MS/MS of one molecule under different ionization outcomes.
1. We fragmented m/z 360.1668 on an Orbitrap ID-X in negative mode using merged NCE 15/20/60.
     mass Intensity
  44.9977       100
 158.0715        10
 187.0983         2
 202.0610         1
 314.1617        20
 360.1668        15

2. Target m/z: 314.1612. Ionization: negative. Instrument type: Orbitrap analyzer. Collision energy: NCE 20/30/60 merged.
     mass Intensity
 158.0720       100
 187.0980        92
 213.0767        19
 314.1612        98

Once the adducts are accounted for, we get 315.1686 from 360.1668 as [M+HCOO]-; 315.1685 from 314.1612 as [M-H]-.
1. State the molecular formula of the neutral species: C16H21N5O2
2. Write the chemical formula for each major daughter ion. from the [M+HCOO]- precursor, 314.1617 C16H20N5O2-; 158.0715 C9H8N3-
3. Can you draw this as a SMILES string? Cn1nccc1-c1ccc(CNC(=O)NC2CCOCC2)cn1
